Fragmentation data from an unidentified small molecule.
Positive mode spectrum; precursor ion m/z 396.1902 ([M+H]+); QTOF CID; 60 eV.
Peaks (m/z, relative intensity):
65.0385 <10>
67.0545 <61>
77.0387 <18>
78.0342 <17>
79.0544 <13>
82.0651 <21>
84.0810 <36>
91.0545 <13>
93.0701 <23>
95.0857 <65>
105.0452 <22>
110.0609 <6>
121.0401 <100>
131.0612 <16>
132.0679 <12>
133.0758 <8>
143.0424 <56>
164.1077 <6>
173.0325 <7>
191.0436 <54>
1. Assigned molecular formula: C20H24F3N3O2
2. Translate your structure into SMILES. C=CCC(CC=C)C(=O)N1CCC(N(C(=O)C(F)(F)F)c2cccnc2)CC1
